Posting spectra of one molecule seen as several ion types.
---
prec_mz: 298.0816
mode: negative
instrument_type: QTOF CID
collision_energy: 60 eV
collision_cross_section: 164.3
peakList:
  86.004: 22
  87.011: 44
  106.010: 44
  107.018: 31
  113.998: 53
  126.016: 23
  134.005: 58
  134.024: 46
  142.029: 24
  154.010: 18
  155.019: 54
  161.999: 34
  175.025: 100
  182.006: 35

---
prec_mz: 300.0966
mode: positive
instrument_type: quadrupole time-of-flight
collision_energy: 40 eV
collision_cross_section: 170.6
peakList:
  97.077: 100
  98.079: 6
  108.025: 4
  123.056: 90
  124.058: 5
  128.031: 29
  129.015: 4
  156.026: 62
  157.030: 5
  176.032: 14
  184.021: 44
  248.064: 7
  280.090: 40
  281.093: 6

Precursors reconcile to 299.0889 from 298.0816 as [M-H]-; 299.0893 from 300.0966 as [M+H]+.
Which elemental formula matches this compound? C13H12F3N3O2
Assign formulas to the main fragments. from the [M+H]+ precursor, 280.090 C13H12F2N3O2+; 184.021 C8H4F2NO2+; 156.026 C7H4F2NO+; 123.056 C6H7N2O+; 97.077 C5H9N2+
What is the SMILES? n1c(C)cc(C(=O)Nc2ccc(O)c(C(F)(F)F)c2)n1C
Give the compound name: N-[4-hydroxy-3-(trifluoromethyl)phenyl]-1,3-dimethyl-1H-pyrazole-5-carboxamide
